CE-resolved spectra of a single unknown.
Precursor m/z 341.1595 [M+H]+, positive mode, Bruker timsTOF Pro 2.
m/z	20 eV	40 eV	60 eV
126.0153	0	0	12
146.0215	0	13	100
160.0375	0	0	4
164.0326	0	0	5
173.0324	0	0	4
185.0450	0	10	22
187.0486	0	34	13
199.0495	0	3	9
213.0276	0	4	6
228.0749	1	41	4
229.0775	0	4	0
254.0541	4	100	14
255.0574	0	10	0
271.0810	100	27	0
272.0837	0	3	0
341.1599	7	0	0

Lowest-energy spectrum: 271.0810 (C11H10F3N4O+) on top. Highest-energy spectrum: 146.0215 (C6H3F3N+) on top.
Q: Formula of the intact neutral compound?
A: C16H19F3N4O
Q: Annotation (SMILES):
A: CCC(C)(C)NC(=O)c1cnn(-c2ccc(C(F)(F)F)cn2)c1C
